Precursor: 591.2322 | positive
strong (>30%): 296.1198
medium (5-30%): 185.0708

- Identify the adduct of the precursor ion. [2M+H]+
- Molecular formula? C17H14FN3O
- State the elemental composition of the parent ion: C34H29F2N6O2+
- What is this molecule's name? N-(2-fluorophenyl)-3-(4-methylphenyl)-1H-pyrazole-5-carboxamide
- SMILES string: Cc1ccc(-c2cc(C(=O)Nc3ccccc3F)[nH]n2)cc1
- MS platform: Bruker timsTOF Pro 2
- CE: 20 eV
- CCS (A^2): 257.3
